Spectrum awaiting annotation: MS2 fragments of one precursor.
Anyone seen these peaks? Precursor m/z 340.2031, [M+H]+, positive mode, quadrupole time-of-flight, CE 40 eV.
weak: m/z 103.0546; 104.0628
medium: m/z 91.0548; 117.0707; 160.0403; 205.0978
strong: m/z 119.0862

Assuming [M+H]+, what neutral mass results? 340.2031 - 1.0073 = 339.1958 Da.
Within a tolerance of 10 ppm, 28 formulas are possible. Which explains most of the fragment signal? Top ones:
C17H26FN3O3 0.0 ppm, 96%
C20H25N3O2 +3.4 ppm, 100%
C15H26ClN7 +5.9 ppm, 96%
Fragment-based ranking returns C20H25N3O2; error = +3.4 ppm, RDBE = 10.
Which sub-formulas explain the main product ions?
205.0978 C11H13N2O2+, loss of C9H13N
160.0403 C9H6NO2+, loss of C11H20N2
119.0862 C9H11+, loss of C11H15N3O2
117.0707 C9H9+, loss of C11H17N3O2
104.0628 C8H8+, loss of C12H18N3O2
103.0546 C8H7+, loss of C12H19N3O2
91.0548 C7H7+, loss of C13H19N3O2; benzyl/tropylium
Substructures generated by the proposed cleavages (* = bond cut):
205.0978 *C(=O)NCc1cccc(C(=O)NCC)c1
160.0403 *C(=O)NCc1cccc(C(*)=O)c1
119.0862 *Cc1ccc(CC)cc1
117.0707 *Cc1ccc(CC)cc1
Answer: N-ethyl-3-[({[(4-ethylphenyl)methyl]carbamoyl}amino)methyl]benzamide; C20H25N3O2; CCNC(=O)c1cccc(CNC(=O)NCc2ccc(CC)cc2)c1
